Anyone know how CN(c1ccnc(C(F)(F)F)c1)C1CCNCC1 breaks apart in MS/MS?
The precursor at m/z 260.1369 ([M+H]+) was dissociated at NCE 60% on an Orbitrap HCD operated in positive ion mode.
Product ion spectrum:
<peaks>
42.0337 0.15
55.0540 1.00
56.0493 0.69
67.0540 0.08
82.0648 0.03
84.0805 0.66
130.0460 0.03
157.0570 0.06
175.0677 0.34
177.0633 0.48
</peaks>
